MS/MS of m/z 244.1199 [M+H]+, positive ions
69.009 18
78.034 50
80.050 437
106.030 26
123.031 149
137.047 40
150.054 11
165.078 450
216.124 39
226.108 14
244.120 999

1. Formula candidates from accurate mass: C12H13N5O (+2.5 ppm), C8H18FNO6 (+3.3 ppm), C7H13F4N5 (+7.9 ppm), C11H17NO5 (+8.0 ppm); 12 CHNOPSFCl formulas within 10 ppm
2. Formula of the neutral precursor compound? C12H13N5O
3. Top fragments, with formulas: 165.078 C7H9N4O+; 137.047 C5H5N4O+; 123.031 C4H3N4O+; 80.050 C5H6N+; 78.034 C5H4N+
4. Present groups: amide; pyridine
5. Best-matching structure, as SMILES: O=C(Nc1nnc2n1CCCC2)c1ccncc1
6. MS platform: Bruker timsTOF Pro 2
7. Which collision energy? stepped 20/40/60 eV
8. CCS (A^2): 157.5
